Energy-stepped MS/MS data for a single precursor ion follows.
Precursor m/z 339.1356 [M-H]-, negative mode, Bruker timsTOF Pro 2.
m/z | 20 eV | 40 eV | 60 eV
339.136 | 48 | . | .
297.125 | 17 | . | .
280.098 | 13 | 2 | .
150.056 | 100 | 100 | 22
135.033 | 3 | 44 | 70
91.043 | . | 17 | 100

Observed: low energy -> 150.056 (C8H8NO2-) base peak; high energy -> 91.043 (C6H5N-) base peak.
Question: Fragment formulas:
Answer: 297.125 C17H17N2O3-, 280.098 C17H14NO3-, 150.056 C8H8NO2-, 135.033 C7H5NO2-, 91.043 C6H5N-
Question: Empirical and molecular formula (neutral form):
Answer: C19H20N2O4
Question: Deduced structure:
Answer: COC(=O)c1ccc(NC(=O)CC(NC(C)=O)c2ccccc2)cc1
